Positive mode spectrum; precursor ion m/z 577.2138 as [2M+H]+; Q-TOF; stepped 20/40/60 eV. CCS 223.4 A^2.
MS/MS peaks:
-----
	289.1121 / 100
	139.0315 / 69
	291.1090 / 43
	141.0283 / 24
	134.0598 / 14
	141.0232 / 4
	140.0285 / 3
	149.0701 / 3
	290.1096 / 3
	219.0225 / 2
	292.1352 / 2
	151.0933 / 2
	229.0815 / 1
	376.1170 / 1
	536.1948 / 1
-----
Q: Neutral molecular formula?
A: C16H17ClN2O
Q: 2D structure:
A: Cc1ccc(CNCc2cccc(C(N)=O)c2)cc1Cl
